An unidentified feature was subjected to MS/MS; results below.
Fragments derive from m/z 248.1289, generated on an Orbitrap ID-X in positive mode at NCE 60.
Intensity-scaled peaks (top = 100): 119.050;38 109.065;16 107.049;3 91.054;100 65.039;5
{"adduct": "[M+H]+", "neutral_mass": "247.1208", "precursor_ion": "C14H18NO3+", "fragments": "119.050 C8H7O+, 91.054 C7H7+, 65.039 C5H5+", "formula": "C14H17NO3", "rdbe": "7", "smiles": "Cc1ccccc1C(=O)N1CCCCC1C(=O)O", "name": "1-(2-METHYLBENZOYL)PIPERIDINE-2-CARBOXYLIC ACID"}
